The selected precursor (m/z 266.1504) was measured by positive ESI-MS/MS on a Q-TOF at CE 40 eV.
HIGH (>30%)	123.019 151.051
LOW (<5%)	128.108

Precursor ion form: [M+H]+
MolecularFormula: C13H19N3O3
Annotated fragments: 151.051 C7H7N2O2+; 123.019 C5H3N2O2+
Please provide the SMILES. CCOC1CCN(C(=O)c2cnn3c2OCCC3)C1
Assigned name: (3S)-3-ethoxy-1-{5H,6H,7H-pyrazolo[3,2-b][1,3]oxazine-3-carbonyl}pyrrolidine
